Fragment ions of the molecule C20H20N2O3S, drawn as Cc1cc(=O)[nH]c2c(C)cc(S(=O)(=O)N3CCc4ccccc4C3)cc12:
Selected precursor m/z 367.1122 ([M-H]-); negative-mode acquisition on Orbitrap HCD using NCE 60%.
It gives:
medium | 187.0622, 172.0755
tall | 171.0675, 174.0546
